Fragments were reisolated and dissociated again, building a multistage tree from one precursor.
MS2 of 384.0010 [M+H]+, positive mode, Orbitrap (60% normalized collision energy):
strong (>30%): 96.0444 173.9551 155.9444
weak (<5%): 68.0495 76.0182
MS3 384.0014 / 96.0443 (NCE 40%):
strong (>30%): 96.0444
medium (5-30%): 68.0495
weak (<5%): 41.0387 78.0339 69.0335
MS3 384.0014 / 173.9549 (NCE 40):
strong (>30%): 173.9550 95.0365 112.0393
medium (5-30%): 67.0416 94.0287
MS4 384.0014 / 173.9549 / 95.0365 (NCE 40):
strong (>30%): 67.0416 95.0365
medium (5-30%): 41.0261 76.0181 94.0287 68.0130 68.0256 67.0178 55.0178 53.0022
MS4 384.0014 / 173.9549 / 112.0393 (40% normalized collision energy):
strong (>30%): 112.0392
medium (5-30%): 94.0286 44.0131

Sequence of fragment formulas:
C14H15BrN3O3S+, minus C9H9BrN2O2S gives C5H6NO+
formula	C14H14BrN3O3S
smiles	O=S(=O)(c1cncc(Br)c1)N1CCC(Oc2ccncc2)C1
